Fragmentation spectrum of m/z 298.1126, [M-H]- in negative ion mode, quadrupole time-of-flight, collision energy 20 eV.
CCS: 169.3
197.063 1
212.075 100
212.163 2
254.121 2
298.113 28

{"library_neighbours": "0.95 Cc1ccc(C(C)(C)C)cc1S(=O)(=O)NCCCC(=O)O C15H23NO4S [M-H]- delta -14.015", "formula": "C14H21NO4S", "groups": "carboxylic acid; sulfonamide; benzene ring", "smiles": "Cc1cc(C)c(C)c(S(=O)(=O)NCCCC(=O)O)c1C", "name": "4-(2,3,5,6-tetramethylbenzenesulfonamido)butanoic acid"}
